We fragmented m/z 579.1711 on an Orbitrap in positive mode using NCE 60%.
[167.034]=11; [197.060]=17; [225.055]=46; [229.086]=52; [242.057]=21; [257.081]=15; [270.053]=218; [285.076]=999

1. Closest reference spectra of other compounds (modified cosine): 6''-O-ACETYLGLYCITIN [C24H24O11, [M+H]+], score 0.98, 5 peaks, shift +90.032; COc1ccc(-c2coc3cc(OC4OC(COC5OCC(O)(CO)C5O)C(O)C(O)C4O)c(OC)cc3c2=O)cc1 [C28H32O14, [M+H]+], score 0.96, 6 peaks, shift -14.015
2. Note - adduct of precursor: [M+H]+
3. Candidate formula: C27H30O14
4. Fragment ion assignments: 285.076 C16H13O5+; 270.053 C15H10O5+; 225.055 C14H9O3+
5. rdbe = 13
6. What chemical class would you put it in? Phenylpropanoids and polyketides / Isoflavonoids
7. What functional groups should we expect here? phenol; alcohol; methoxy; glycoside; benzene ring
8. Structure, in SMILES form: COc1cc2c(=O)c(-c3ccc(O)cc3)coc2cc1OC1OC(COC2OCC(O)C(O)C2O)C(O)C(O)C1O
9. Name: 6''-O-xylosyl-glycitin
